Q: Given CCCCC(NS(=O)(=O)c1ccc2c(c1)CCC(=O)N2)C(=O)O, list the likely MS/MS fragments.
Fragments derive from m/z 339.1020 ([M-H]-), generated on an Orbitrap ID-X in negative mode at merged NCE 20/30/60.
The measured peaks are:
# > 30 %
146.0603 210.0215 225.0325 339.0995
# 5–30 %
144.0446 161.0712
# ≤ 5 %
63.9618 79.9805 133.0398
